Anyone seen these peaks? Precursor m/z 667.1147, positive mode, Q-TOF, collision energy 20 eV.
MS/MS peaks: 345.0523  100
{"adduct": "[2M+Na]+", "formula": "C14H14N2O5S", "precursor_ion": "C28H28N4NaO10S2+", "rdbe": "9"}
